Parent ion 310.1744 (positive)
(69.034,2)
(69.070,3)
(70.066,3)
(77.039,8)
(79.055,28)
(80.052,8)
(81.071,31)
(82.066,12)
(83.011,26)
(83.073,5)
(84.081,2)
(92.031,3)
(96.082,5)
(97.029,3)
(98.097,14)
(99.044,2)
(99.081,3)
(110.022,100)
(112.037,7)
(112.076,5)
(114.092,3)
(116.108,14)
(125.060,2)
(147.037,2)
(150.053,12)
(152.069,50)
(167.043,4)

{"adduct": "[M+H]+", "neutral_mass": "309.1664", "formula": "C13H22F3N3O2", "smiles": "CC1CCN(C(=O)NC2CCN(CC(F)(F)F)C2)C1CO", "instrument": "Bruker timsTOF Pro 2", "collision_energy": "60 eV", "ccs": "167.3"}
